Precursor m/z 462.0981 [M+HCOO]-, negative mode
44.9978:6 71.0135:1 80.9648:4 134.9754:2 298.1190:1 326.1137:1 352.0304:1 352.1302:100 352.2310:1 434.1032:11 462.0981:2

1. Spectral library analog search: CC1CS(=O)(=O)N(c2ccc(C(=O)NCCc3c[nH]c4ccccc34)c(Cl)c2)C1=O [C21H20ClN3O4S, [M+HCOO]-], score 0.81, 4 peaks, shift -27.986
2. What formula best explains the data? C19H19N3O6S
3. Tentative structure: O=C(c1cccc(N2C(=O)CCS2(=O)=O)c1)N1CCN(C(=O)c2ccco2)CC1
4. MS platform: Orbitrap ID-X
5. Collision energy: 15% (normalized)
